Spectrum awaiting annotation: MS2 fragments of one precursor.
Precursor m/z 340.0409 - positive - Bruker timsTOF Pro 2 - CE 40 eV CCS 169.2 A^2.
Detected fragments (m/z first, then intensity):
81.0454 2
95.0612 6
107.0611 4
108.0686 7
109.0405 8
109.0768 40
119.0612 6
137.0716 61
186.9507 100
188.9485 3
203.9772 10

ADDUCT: [M+H]+
FORMULA: C12H14BrN5O2
SMILES: Cn1cc(Br)c(C(=O)NC2(c3ncc[nH]3)CCOC2)n1
